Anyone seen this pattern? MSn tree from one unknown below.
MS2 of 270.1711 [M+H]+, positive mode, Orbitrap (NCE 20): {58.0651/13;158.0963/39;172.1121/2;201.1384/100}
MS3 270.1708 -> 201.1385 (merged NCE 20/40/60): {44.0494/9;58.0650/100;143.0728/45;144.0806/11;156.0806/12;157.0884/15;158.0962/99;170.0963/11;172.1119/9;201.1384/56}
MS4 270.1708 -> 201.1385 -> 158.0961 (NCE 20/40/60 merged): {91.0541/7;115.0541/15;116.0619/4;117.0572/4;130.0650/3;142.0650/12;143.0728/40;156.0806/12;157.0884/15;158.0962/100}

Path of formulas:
C15H20N5+ -(C2H3N3)-> C13H17N2+ -(C2H5N)-> C11H12N+
Formula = C15H19N5
Smiles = CN(C)CCc1c[nH]c2ccc(Cn3cncn3)cc12
Name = rizatriptan
